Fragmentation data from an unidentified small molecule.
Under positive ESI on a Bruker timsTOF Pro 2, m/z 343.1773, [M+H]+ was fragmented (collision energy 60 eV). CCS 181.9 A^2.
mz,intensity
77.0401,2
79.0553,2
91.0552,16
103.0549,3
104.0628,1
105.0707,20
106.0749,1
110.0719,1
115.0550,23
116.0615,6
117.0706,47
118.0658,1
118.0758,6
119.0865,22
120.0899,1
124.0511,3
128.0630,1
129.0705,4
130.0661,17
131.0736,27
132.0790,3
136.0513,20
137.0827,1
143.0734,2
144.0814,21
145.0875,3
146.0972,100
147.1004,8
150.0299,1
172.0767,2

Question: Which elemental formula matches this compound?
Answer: C18H22N4O3
Question: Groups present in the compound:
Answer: ester; amide; tertiary amine; benzene ring; pyrazole
Question: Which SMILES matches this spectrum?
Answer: O=C(CN1CCc2ccccc2C1)Nc1c(C(=O)OCC)cnn1C
